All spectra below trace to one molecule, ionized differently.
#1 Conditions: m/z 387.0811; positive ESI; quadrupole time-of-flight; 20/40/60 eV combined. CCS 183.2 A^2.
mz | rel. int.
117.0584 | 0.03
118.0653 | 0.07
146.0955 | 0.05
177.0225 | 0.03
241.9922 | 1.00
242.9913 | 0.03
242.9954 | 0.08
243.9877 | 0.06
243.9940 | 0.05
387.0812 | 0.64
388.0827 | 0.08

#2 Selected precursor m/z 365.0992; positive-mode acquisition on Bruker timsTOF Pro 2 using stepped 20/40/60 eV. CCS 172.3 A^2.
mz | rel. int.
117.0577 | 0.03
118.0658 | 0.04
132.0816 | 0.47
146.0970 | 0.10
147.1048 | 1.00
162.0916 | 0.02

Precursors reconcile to 364.0919 from 387.0811 as [M+Na]+; 364.0919 from 365.0992 as [M+H]+.
Question: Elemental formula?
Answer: C17H20N2O3S2
Question: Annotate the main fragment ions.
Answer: from the [M+H]+ precursor, 147.1048 C10H13N+; 146.0970 C10H12N+; 132.0816 C9H10N+; 118.0658 C8H8N+
Question: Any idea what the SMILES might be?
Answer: CCc1cccc2c1N(S(=O)(=O)c1ccc(CNC(C)=O)s1)CC2
